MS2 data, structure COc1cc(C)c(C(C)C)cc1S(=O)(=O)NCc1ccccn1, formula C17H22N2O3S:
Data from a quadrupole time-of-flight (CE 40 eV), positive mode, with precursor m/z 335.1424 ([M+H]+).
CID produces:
[
[77.0394,8]
[91.0547,16]
[92.0499,44]
[93.0704,14]
[105.0703,100]
[107.0608,15]
[107.0861,8]
[109.0651,9]
[121.0652,40]
[133.0654,21]
[133.1019,30]
[148.0884,11]
[151.1124,11]
[161.1077,8]
[171.0229,52]
[179.1075,22]
]
CCS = 183.0
